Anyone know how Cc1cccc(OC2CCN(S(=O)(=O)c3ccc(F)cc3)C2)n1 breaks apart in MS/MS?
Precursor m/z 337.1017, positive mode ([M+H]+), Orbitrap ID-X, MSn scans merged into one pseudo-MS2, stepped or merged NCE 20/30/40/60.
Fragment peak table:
65.0384	56
68.0492	5	C4H6N+
74.0149	6	C6H2+
75.0228	74	C6H3+
92.0493	30	C6H6N+
95.0290	10	C6H4F+
110.0599	100	C6H8NO+
113.0395	38
123.0350	62
158.9909	47	C6H4FO2S+
228.0488	46	C10H11FNO2S+
337.1011	55	C16H18FN2O3S+
